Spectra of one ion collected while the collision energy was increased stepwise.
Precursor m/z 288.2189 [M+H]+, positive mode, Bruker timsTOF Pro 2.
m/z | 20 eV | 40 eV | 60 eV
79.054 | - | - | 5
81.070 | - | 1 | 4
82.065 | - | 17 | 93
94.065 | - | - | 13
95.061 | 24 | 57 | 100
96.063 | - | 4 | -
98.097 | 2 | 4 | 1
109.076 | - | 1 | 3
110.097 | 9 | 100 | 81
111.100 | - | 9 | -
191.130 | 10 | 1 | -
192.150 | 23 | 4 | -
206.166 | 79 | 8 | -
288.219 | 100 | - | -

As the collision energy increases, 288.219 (C16H26N5+) gives way to 95.061 (C5H7N2+) as the dominant ion.
Question: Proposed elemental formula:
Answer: C16H25N5
Question: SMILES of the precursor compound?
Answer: Cc1cc(C)n(CC2CCCCN2Cc2nccn2C)n1
